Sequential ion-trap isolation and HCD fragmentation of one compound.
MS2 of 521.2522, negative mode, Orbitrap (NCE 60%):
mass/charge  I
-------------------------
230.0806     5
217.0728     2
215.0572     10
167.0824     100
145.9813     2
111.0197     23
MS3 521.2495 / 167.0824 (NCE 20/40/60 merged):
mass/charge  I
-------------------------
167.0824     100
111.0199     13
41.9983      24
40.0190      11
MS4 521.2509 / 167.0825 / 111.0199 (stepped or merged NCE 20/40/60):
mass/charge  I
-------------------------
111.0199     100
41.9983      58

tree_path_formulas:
C27H33N6O5-, minus C19H22N4O3 gives C8H11N2O2-, minus C4H8 gives C4H3N2O2-
- Anyone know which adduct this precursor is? [M-H]-
- what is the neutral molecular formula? C27H34N6O5
- Proposed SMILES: COc1cc2nc(N3CCN(C(=O)OCc4ccccc4)C(C(=O)NC(C)(C)C)C3)nc(N)c2cc1OC
